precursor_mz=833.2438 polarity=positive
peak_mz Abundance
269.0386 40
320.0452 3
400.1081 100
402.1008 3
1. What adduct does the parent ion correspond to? [2M+Na]+
2. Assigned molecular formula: C21H19N5O2S
3. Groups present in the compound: amide, benzene ring, thiazole, pyrimidine, alkyne
4. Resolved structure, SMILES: C#CCCC1(CCNC(=O)c2cnc3sc(Cc4ccccc4)cn3c2=O)N=N1
5. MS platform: Bruker timsTOF Pro 2
6. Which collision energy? 60 eV
7. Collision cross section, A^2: 286.7
